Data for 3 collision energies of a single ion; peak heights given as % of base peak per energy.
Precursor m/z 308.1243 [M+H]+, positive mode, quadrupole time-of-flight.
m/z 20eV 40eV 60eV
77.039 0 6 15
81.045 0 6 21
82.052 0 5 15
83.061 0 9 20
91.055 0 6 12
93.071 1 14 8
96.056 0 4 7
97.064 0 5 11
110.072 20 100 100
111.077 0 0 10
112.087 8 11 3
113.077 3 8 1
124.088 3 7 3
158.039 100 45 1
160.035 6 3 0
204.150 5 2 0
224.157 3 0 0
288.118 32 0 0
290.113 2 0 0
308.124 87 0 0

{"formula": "C12H19F2N3O2S", "smiles": "CN(c1ccn(C)n1)S(=O)(=O)CC1CCCCC1(F)F"}
